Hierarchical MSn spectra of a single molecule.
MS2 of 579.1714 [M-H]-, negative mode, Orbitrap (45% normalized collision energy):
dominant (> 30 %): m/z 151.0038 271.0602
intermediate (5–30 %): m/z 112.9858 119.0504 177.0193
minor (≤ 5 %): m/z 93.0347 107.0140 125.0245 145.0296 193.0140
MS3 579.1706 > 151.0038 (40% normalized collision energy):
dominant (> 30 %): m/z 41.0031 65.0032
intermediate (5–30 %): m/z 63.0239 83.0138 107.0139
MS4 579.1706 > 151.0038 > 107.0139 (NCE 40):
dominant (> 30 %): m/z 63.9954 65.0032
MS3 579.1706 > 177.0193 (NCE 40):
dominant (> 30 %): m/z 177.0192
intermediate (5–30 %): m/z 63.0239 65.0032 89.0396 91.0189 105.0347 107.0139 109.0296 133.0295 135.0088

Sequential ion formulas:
C27H31O14- -(C20H28O10)-> C7H3O4- -(CO2)-> C6H3O2-
C27H31O14- -(C18H26O10)-> C9H5O4-
What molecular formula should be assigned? C27H32O14
NP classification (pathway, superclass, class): Shikimates and Phenylpropanoids / Flavonoids
Structure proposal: O(CC1OC(Oc2cc(O)c3c(c2)OC(c2ccc(O)cc2)CC3=O)C(O)C(O)C1O)C1OC(C)C(O)C(O)C1O
Substance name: Naringenin-7-O-rutinoside
Note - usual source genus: Citrus
